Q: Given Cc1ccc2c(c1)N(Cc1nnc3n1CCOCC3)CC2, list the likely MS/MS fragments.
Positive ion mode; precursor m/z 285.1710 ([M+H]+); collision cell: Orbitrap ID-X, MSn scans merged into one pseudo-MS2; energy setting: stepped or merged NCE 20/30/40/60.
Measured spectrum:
│ ProductMz │ Rel. Int. │
│ 65.0385 │ 3 │
│ 91.0542 │ 12 │
│ 95.0491 │ 10 │
│ 103.0541 │ 10 │
│ 130.0651 │ 41 │
│ 131.0729 │ 36 │
│ 146.0963 │ 100 │
│ 285.1711 │ 11 │
